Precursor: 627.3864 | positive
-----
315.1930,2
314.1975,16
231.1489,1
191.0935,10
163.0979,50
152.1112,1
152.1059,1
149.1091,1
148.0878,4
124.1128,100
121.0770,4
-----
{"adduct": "[2M+H]+", "formula": "C17H23N5O", "groups": "secondary amine, pyridine, pyrrolidine", "smiles": "c1nc(-c2noc(C34CCCCC3NCC4)n2)ccc1N(C)C", "name": "rac-6-{5-[(3aR,7aS)-octahydro-1H-indol-3a-yl]-1,2,4-oxadiazol-3-yl}-N,N-dimethylpyridin-3-amine", "instrument": "Bruker timsTOF Pro 2", "collision_energy": "60 eV", "ccs": "252.8"}
